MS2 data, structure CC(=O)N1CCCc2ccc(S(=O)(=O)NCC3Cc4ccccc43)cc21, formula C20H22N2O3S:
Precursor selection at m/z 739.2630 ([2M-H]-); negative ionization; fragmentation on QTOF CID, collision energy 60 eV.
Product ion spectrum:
132.082:241 196.040:167 211.052:246 253.062:184 369.128:999
